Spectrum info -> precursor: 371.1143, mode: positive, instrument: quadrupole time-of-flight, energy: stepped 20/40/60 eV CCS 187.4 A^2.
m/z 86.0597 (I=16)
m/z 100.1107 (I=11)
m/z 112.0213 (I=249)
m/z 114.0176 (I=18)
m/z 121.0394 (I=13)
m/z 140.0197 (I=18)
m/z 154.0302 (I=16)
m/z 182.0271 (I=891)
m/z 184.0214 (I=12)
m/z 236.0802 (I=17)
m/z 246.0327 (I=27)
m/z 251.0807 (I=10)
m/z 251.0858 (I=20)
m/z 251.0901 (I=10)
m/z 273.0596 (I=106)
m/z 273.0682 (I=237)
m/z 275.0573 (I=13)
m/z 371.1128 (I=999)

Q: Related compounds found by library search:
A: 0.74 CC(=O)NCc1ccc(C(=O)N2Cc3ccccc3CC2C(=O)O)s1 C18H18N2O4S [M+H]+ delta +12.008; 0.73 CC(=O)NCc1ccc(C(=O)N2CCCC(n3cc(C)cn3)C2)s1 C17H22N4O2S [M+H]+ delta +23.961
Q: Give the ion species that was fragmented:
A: [M+Na]+
Q: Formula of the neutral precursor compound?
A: C16H20N4O3S
Q: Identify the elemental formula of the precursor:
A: C16H20N4NaO3S+
Q: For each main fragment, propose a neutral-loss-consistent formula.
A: 273.0682 C14H13N2O2S+, 182.0271 C8H8NO2S+, 112.0213 C5H6NS+
Q: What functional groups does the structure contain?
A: amide; pyrrolidine; thiophene
Q: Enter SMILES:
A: n1oc(CC)nc1C1CCCN1C(=O)c1ccc(CNC(C)=O)s1
